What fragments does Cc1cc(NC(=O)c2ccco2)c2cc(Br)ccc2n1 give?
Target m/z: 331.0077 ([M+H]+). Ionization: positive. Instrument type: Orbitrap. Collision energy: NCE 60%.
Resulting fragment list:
|mass/charge|int|annotation|
|---:|---:|---:|
|94.0286|9|C5H4NO+|
|95.0126|100|C5H3O2+|
|130.0652|2||
|131.0728|15||
|159.0677|42||
|237.0023|5|C10H10BrN2+|
|237.9861|61||
|262.9813|3|C11H8BrN2O+|
